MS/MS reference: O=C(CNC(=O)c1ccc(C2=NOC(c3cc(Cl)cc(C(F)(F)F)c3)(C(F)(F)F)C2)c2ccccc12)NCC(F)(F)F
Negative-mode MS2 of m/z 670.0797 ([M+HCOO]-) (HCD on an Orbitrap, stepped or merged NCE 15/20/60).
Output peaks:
[
65.998 <39> C3NO-
68.995 <20> CF3-
86.004 <12> C3HFNO-
95.024 <26> C4H3N2O-
113.015 <29>
153.027 <11>
161.016 <35>
166.065 <32>
186.055 <31>
191.060 <12>
219.055 <11>
245.993 <63>
262.061 <27>
290.056 <38>
604.069 <18>
624.072 <100> C26H16ClF9N3O3-
]
